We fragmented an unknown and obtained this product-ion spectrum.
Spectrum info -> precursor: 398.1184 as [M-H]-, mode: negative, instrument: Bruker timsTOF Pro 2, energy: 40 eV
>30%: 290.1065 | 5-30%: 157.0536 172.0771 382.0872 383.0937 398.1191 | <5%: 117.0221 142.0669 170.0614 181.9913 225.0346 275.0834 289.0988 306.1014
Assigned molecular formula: C20H21N3O4S
Moieties: amide; methoxy; sulfonamide; benzene ring; pyridine
Record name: N-[4-(dimethylsulfamoyl)phenyl]-6-methoxy-2-methylquinoline-4-carboxamide
Candidate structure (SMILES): c1(S(=O)(=O)N(C)C)ccc(NC(=O)c2cc(C)nc3ccc(OC)cc23)cc1
